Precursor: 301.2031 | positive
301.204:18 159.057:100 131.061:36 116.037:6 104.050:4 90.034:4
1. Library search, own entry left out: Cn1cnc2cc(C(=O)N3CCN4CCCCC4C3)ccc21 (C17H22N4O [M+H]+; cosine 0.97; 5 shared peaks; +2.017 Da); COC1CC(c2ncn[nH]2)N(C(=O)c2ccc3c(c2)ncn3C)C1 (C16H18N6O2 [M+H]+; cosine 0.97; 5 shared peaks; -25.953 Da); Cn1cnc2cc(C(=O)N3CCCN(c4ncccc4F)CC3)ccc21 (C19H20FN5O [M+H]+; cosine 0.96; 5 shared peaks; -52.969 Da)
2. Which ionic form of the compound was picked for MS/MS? [M+H]+
3. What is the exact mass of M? 300.1950
4. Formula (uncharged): C17H24N4O
5. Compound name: 5-[4-(butan-2-yl)piperazine-1-carbonyl]-1-methyl-1H-1,3-benzodiazole
6. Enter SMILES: CCC(C)N1CCN(C(=O)c2ccc3c(c2)ncn3C)CC1
7. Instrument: Bruker timsTOF Pro 2
8. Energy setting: 20/40/60 eV combined
9. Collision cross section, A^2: 179.5
